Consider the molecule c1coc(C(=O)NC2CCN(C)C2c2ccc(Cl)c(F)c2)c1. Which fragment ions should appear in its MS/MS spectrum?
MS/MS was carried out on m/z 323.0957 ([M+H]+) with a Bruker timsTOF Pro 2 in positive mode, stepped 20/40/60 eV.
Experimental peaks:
**dominant [above 30% of base peak]** 323.096,212.064
**intermediate [5-30%]** 95.014,134.053,198.049,210.049,133.046
**minor [below 5%]** 146.054,176.087,177.095,175.080,143.007
CCS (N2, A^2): 175.7
